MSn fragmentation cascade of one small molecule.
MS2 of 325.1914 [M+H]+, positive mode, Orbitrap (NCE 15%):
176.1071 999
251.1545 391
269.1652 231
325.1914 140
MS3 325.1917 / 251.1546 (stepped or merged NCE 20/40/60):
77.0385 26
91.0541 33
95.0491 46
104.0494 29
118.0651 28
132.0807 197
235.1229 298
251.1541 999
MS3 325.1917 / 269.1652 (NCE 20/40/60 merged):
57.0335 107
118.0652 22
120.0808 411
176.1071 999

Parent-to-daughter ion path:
C20H25N2O2+, minus C3H6O2 gives C17H19N2+
C20H25N2O2+, minus C3H4O gives C17H21N2O+
Formula:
C20H24N2O2
Which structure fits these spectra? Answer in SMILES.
CCC(=O)N(CCN(C(=O)CC)c1ccccc1)c1ccccc1
Identify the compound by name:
N-phenyl-N-[2-(propionylanilino)ethyl]propanamide
